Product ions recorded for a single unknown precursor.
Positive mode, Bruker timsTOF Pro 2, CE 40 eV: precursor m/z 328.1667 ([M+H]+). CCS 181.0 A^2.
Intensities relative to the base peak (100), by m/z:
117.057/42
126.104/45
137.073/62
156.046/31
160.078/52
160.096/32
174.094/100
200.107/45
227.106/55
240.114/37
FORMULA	C18H21N3O3
SMILES	C1CN(C(=O)Cc2c[nH]c3ccc(OC)cc23)CN1C(=O)C1CC1
NAME	1-(3-cyclopropanecarbonylimidazolidin-1-yl)-2-(5-methoxy-1H-indol-3-yl)ethan-1-one
